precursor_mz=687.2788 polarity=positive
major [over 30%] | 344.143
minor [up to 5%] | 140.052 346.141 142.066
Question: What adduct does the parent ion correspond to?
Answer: [2M+H]+
Question: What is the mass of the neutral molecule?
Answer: 343.1354
Question: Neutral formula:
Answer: C18H21N3O2S
Question: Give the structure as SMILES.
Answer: CC(C)(C)c1ncc(C(=O)Nc2ccc3c(c2)CCCC(=O)N3)s1
Question: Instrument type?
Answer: Bruker timsTOF Pro 2
Question: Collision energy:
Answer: stepped 20/40/60 eV
Question: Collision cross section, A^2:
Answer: 274.3
